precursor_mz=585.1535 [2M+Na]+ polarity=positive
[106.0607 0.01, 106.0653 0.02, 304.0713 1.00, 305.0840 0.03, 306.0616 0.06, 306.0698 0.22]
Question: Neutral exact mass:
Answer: 281.0819
Question: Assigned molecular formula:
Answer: C14H16ClNO3
Question: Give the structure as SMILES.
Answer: Cc1cc(C(=O)NC2(C(=O)O)CCCC2)ccc1Cl
Question: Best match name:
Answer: 1-(4-chloro-3-methylbenzamido)cyclopentane-1-carboxylic acid
Question: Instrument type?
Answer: Bruker timsTOF Pro 2
Question: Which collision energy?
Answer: stepped 20/40/60 eV
Question: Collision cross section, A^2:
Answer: 243.2
